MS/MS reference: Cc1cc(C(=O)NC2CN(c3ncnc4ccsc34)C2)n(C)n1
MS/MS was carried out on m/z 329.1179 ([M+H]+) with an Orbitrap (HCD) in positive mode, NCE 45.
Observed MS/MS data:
ions:
  - {peak_mz: 97.0758, y: 857}
  - {peak_mz: 123.0551, y: 606}
  - {peak_mz: 152.0274, y: 172}
  - {peak_mz: 164.0275, y: 1000}
  - {peak_mz: 178.0432, y: 264}
  - {peak_mz: 178.0974, y: 149}
  - {peak_mz: 190.0431, y: 688}
  - {peak_mz: 233.0490, y: 755}
